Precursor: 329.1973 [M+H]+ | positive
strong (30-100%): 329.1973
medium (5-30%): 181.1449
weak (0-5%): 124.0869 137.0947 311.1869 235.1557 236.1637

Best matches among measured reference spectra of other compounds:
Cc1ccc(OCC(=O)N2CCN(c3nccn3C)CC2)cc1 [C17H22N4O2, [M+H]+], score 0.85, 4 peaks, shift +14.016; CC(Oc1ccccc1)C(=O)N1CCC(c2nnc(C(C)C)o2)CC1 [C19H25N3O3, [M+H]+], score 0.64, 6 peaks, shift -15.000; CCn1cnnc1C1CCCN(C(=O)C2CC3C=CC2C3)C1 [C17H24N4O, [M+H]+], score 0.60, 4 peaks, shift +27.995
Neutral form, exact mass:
328.1899
State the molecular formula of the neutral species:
C18H24N4O2
Identify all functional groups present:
amide; benzene ring; piperazine; imidazole
SMILES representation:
CCn1ccnc1N1CCN(C(=O)C(C)Oc2ccccc2)CC1
Instrument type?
Orbitrap ID-X
Collision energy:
20% (normalized)
